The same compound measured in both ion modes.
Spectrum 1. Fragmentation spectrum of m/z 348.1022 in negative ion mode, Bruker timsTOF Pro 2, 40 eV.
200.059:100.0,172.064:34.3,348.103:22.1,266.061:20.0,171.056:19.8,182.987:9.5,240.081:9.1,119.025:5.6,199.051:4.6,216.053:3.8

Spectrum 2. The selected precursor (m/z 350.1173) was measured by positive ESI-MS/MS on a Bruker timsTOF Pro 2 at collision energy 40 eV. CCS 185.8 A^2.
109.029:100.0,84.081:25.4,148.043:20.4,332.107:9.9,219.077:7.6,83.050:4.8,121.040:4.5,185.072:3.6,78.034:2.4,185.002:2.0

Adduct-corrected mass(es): 349.1095 from 348.1022 as [M-H]-, 349.1100 from 350.1173 as [M+H]+.
Chemical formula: C16H19N3O4S. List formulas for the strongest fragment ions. from the [M-H]- precursor, 266.061 C11H12N3O3S-; 240.081 C10H14N3O2S-; 200.059 C11H8N2O2-; 182.987 C6H3N2O3S-; 171.056 C10H7N2O-. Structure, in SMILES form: c1(NC(=O)c2occc2C)ccc(S(=O)(=O)N2CCCCC2)cn1.
